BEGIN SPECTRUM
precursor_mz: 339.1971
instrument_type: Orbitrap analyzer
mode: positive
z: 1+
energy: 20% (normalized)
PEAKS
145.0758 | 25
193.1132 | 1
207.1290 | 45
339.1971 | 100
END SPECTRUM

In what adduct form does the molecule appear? [M+H]+
What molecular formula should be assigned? C20H23FN4
Fragment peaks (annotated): 207.1290 C12H16FN2+, 145.0758 C9H9N2+
Any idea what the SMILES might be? Cn1c(CN2CCN(Cc3cccc(F)c3)CC2)nc2ccccc21
